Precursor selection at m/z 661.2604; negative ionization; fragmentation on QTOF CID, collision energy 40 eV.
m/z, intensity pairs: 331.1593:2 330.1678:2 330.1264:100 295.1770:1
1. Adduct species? [2M-H]-
2. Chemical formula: C17H18FN3O3
